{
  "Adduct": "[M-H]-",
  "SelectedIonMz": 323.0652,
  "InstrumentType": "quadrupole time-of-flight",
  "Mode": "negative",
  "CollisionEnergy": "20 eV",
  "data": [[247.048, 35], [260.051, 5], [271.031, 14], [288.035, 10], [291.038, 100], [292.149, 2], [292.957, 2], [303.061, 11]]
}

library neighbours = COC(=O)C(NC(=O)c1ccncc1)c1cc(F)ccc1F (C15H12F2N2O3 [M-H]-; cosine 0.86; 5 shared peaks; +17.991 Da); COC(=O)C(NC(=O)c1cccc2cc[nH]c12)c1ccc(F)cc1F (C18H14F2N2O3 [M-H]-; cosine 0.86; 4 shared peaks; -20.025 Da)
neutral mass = 324.0722
candidate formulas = C15H11F3N2O3 (+0.9 ppm), C12H18ClF5S (-4.1 ppm), C11H17ClF4O4 (-8.2 ppm); 92 CHNOPSFCl formulas within 10 ppm
formula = C15H11F3N2O3
fragments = 303.061 C15H9F2N2O3-; 291.038 C14H6F3N2O2-; 288.035 C14H6F2N2O3-; 271.031 C14H5F2N2O2-; 260.051 C14H8F2NO2-; 247.048 C13H6F3N2-
smiles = COC(=O)C(NC(=O)c1cncc(F)c1)c1ccc(F)cc1F
